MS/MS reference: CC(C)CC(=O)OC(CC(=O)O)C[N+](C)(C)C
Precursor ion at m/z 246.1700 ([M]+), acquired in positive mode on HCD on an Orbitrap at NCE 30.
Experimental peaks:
- 57.0698:3 (C4H9+)
- 60.0806:9 (C3H10N+)
- 85.0282:100 (C4H5O2+)
- 85.0646:3 (C5H9O+)
- 144.1018:2 (C7H14NO2+)
- 187.0965:8 (C9H15O4+)
- 246.1700:8 (C12H24NO4+)
